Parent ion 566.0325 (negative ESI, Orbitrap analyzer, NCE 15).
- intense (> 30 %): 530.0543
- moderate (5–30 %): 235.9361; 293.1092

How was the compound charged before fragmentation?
[M+Cl]-
Neutral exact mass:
531.0631
What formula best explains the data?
C21H21F3IN3O2
What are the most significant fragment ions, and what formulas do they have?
530.0543 C21H20F3IN3O2-
Characteristic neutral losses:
ClH (hydrogen chloride) to 530.0543
Molecule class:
Benzenoids > Benzene and substituted derivatives > Benzoic acids and derivatives
Functional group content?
amide, alcohol, secondary amine, aniline nitrogen, benzene ring, piperidine, aryl fluoride
Compound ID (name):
Cobimetinib
Elucidated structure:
O=C(c1ccc(F)c(F)c1Nc1ccc(I)cc1F)N1CC(O)(C2CCCCN2)C1
